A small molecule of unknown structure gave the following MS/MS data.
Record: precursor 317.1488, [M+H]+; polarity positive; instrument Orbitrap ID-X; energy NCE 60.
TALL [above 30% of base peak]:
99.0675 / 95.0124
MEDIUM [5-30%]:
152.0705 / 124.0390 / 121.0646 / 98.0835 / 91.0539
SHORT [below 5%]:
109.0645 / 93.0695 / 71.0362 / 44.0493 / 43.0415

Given [M+H]+, one obtains M = 317.1488 - 1.0073 = 316.1415 Da.
There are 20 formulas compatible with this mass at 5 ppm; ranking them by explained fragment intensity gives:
C12H21ClN6O2 +0.2 ppm, 100%
C11H21N6O3P +0.8 ppm, 100%
C10H17FN8O3 +2.4 ppm, 100%
C17H20N2O4 -2.5 ppm, 100%
C10H20N8O2S -4.6 ppm, 100%
Result: C17H20N2O4 (-2.5 ppm, RDBE 9). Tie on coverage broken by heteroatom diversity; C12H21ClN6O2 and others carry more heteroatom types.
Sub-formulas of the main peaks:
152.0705 C8H10NO2+, loss of C9H11NO2
124.0390 C6H6NO2+, loss of C11H15NO2
121.0646 C8H9O+, loss of C9H12N2O3
99.0675 C5H9NO+, loss of C12H12NO3
95.0124 C5H3O2+, loss of C12H18N2O2
Fragment-to-structure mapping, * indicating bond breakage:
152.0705 *CCCNC(=O)c1ccco1
124.0390 *CNC(=O)c1ccco1
121.0646 *COc1ccccc1C
99.0675 *CCCNC(=O)C*
Compound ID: N-(3-{[2-(2-methylphenoxy)acetyl]amino}propyl)-2-furamide; molecular formula C17H20N2O4; SMILES Cc1ccccc1OCC(=O)NCCCNC(=O)c1ccco1
